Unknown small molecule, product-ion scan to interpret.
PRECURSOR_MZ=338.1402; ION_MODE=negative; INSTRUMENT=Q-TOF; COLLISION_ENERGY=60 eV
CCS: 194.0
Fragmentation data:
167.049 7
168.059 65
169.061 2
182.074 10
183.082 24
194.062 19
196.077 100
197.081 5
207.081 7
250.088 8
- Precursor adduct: [M-H]-
- State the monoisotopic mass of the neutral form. 339.1471
- Give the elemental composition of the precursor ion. C20H20NO4-
- Major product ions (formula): 196.077 C13H10NO-, 194.062 C13H8NO-, 183.082 C13H11O-, 182.074 C13H10O-, 168.059 C12H8O-
- m/z 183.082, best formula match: C13H11O-
- Identify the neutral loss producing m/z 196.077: C7H10O3
- Elemental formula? C20H21NO4
- Double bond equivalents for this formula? 11
- Groups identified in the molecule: carboxylic acid; amide; methoxy; benzene ring
- Deduced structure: COc1cccc(-c2ccc(CNC(=O)C3CC(C(=O)O)C3)cc2)c1
